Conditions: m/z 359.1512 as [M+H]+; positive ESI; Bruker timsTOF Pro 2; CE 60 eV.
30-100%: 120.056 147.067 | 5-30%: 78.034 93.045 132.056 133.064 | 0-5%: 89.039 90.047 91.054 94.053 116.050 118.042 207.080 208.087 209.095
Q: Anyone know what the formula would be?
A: C21H18N4O2
Q: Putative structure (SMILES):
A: O=C(NCc1nnc2ccccn12)C(Oc1ccccc1)c1ccccc1
